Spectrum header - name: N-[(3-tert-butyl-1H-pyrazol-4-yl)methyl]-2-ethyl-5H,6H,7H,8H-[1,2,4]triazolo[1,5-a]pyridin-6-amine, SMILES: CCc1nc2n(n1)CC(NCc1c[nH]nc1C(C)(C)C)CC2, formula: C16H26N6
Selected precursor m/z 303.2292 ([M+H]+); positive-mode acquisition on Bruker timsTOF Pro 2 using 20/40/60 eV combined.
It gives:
83.060 5 C4H7N2+
95.061 16 C5H7N2+
109.076 3 C6H9N2+
112.087 3 C5H10N3+
121.077 8 C7H9N2+
122.084 69 C7H10N2+
124.087 10 C6H10N3+
137.108 100 C8H13N2+
150.103 18 C8H12N3+
167.130 82 C8H15N4+
179.130 3 C9H15N4+
303.230 39 C16H27N6+
